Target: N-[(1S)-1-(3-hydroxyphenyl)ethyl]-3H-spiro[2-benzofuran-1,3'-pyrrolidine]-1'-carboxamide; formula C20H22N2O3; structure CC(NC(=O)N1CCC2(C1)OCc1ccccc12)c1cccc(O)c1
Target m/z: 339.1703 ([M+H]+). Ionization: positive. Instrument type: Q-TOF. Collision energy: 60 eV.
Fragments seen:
129.071 100 = C10H9+ | 91.054 83 = C7H7+ | 77.039 69 = C6H5+ | 103.055 67 = C8H7+ | 143.074 59 = C10H9N+ | 128.063 46 = C10H8+ | 121.065 42 = C8H9O+ | 158.097 35 = C11H12N+ | 131.086 32 = C10H11+ | 115.055 27 = C9H7+ | 93.070 23 = C7H9+
